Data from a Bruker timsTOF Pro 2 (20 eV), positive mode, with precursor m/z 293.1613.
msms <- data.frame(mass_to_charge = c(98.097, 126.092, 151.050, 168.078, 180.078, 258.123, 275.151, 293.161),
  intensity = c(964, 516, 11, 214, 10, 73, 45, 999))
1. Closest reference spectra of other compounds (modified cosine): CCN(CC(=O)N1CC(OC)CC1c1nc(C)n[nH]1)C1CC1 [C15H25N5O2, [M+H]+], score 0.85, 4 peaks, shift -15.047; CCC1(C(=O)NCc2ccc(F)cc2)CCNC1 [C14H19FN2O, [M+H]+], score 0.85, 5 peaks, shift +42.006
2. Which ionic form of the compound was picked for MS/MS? [M+H]+
3. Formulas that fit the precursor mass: C14H20N4O3 (+1.7 ppm), C12H25N2O4P (-4.0 ppm), C13H24O7 (+6.2 ppm), C14H20F4N2 (-7.7 ppm); 14 CHNOPSFCl formulas within 10 ppm
4. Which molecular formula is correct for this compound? C14H20N4O3
5. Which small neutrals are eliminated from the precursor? H2O (water) to 275.151
6. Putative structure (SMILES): COc1ncc(NC(=O)C2(C)CCCNC2)cc1C(N)=O
